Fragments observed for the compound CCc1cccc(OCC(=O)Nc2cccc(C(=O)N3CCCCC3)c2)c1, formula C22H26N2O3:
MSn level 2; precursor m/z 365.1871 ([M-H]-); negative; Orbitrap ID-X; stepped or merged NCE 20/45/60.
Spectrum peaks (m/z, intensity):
• (106.0419 3) [C7H6O-]
• (121.0652 100) [C8H9O-]
• (196.1126 2) [C14H14N-]
• (203.1183 2) [C12H15N2O-]
• (204.1022 19)
• (305.1656 4) [C20H21N2O-]
• (307.1809 51) [C20H23N2O-]
• (365.1866 65) [C22H25N2O3-]
